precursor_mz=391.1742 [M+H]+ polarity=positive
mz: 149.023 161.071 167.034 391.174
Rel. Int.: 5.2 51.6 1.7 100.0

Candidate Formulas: C20H21F3N4O (+0.5 ppm), C19H28F2O4S (-1.8 ppm), C17H28ClFN4OS (+3.3 ppm), C13H27FN2O10 (+5.0 ppm); 59 CHNOPSFCl formulas within 5 ppm
Formula: C20H21F3N4O
Class: Organoheterocyclic compounds > Diazinanes > Piperazines
Groups: tertiary amine, aniline nitrogen, benzene ring, piperazine, imidazole, trifluoromethyl
Smiles: O=c1[nH]c2ccccc2n1CCN1CCN(c2cccc(C(F)(F)F)c2)CC1
Name: Flibanserin
Instrument: Orbitrap ID-X
Collision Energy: 20% (normalized)
